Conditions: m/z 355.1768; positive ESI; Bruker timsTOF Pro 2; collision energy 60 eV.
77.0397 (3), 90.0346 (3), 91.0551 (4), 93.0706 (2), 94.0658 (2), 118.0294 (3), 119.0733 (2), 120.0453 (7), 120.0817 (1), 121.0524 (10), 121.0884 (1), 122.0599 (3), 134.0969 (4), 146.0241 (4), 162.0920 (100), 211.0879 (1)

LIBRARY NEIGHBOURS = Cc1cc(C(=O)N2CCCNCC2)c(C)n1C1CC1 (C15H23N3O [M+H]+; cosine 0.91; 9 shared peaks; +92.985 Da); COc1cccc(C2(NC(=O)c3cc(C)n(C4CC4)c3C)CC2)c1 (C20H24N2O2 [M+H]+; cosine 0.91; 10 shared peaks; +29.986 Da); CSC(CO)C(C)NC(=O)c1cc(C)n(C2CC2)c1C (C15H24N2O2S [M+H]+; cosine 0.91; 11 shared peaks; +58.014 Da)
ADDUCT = [M+H]+
CANDIDATE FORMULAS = C19H22N4O3 (+0.9 ppm), C16H28F2O4S (+5.3 ppm), C19H25ClF2N2 (+5.9 ppm), C15H18N10O (+8.5 ppm), C16H32ClO4P (-8.9 ppm); 54 CHNOPSFCl formulas within 10 ppm
FORMULA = C19H22N4O3
DIAGNOSTIC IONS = 77.0397 = phenyl
SMILES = Cc1cc(C(=O)Nc2cccc(C(=O)NCC(N)=O)c2)c(C)n1C1CC1
